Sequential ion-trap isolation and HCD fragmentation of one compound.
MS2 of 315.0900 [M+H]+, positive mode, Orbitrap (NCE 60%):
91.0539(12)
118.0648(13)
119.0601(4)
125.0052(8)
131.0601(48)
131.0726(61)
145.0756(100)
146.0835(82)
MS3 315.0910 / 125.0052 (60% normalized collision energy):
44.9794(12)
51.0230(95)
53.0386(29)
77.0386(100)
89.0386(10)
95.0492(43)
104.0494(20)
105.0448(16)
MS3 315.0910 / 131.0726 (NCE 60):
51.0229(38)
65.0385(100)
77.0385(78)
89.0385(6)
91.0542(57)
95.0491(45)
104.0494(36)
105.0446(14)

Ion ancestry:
C15H15N4O2S+, minus C9H10N4O gives C6H5OS+
FORMULA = C15H14N4O2S
SMILES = Cc1ccc(-n2nnnc2CS(=O)(=O)c2ccccc2)cc1
